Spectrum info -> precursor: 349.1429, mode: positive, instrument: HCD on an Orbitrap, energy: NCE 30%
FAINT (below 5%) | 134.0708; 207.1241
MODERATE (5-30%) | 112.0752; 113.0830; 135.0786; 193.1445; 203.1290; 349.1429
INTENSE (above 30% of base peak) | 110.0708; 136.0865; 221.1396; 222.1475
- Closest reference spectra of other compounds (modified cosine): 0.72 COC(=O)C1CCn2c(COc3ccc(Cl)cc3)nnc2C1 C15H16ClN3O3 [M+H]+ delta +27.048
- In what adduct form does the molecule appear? [M+H]+
- State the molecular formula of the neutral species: C17H21ClN4O2
- Annotate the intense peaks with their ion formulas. 222.1475 C11H18N4O+; 221.1396 C11H17N4O+; 203.1290 C11H15N4+; 193.1445 C10H17N4+; 136.0865 C7H10N3+; 135.0786 C7H9N3+; 112.0752 C6H10NO+; 110.0708 C5H8N3+
- Anyone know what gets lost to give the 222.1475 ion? C6H4ClO
- SMILES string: Cc1ccc(NCCNC(=O)C(C)(C)Oc2ccc(Cl)cc2)nn1
